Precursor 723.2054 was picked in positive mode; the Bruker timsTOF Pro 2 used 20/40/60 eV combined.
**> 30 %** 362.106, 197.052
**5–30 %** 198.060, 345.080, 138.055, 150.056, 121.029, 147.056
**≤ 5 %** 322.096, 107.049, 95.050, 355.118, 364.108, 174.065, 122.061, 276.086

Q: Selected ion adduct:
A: [2M+H]+
Q: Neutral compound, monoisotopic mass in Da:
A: 361.0986
Q: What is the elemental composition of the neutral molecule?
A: C16H13F2N5O3
Q: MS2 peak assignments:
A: 362.106 C16H14F2N5O3+; 138.055 C7H8NO2+; 107.049 C7H7O+
Q: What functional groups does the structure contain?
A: amide; benzene ring
Q: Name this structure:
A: 4-({1-[4-(difluoromethoxy)phenyl]-1H-1,2,3,4-tetrazol-5-yl}methoxy)benzamide
Q: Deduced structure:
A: NC(=O)c1ccc(OCc2nnnn2-c2ccc(OC(F)F)cc2)cc1
